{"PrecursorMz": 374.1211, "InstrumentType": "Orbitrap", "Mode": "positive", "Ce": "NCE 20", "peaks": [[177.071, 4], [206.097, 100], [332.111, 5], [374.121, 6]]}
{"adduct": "[M+H]+", "formula": "C20H20FNO3S", "fragments": "332.111 C18H19FNO2S+; 206.097 C12H13FNO+; 177.071 C11H10FO+", "groups": "ester, ketone, tertiary amine, benzene ring, thiophene, aryl fluoride", "smiles": "CC(=O)Oc1cc2c(s1)CCN(C(C(=O)C1CC1)c1ccccc1F)C2", "name": "Prasugrel"}
